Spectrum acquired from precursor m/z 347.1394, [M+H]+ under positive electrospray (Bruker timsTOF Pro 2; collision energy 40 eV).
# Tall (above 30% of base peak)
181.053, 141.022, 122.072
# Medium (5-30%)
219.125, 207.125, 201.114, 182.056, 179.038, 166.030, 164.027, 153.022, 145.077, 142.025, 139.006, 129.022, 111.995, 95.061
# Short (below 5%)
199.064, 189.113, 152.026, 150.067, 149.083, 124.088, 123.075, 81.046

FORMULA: C16H19ClN6O
SMILES: CNc1nc(C)cc(C(=O)NC2CCN(c3ncccc3Cl)C2)n1
NAME: N-[1-(3-chloropyridin-2-yl)pyrrolidin-3-yl]-6-methyl-2-(methylamino)pyrimidine-4-carboxamide
